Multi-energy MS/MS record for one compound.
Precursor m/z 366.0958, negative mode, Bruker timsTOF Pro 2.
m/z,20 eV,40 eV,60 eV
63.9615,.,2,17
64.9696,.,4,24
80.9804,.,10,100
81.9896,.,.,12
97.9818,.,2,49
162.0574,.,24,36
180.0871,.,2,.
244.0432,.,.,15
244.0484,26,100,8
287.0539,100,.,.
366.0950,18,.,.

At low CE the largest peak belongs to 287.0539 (C11H15N2O3S2-); by high CE, 80.9804 (C4HS-) is largest.
Adduct: [M-H]-
Fragments: 287.0539 C11H15N2O3S2-; 244.0484 C10H14NO2S2-; 81.9896 C4H2S-; 80.9804 C4HS-; 64.9696 HO2S-; 63.9615 O2S-
Formula: C16H21N3O3S2
Name: 5-[(4-methylpiperidin-1-yl)sulfonyl]-N-[(1H-pyrrol-2-yl)methyl]thiophene-2-carboxamide
Smiles: CC1CCN(S(=O)(=O)c2ccc(C(=O)NCc3ccc[nH]3)s2)CC1
